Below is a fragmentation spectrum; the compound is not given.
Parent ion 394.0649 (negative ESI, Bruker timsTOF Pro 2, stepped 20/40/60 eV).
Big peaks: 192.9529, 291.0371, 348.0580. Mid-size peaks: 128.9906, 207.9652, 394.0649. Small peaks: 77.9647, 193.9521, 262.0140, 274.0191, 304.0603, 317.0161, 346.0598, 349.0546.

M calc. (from [M+HCOO]-): 394.0649 - 44.9982 = 349.0667 Da
Formula: C13H17ClFN3O3S, +1.1 ppm, RDBE 6 (one of 105 candidates at 10 ppm).
Interpretation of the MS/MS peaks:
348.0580 C13H16ClFN3O3S-, loss of formic acid from the adduct (CH2O2)
317.0161 C12H11ClFN2O3S-, loss of C2H7NO2
291.0371 C11H13ClFN2O2S-, loss of C3H5NO3
207.9652 C6H4ClFNO2S-, loss of C8H14N2O3
192.9529 C6H3ClFO2S-, loss of C8H15N3O3
128.9906 C6H3ClF-, loss of C8H15N3O5S
Assigned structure N(C(=O)NC)C1CCCN(S(=O)(=O)c2ccc(F)c(Cl)c2)C1; molecular formula C13H17ClFN3O3S.
Isomers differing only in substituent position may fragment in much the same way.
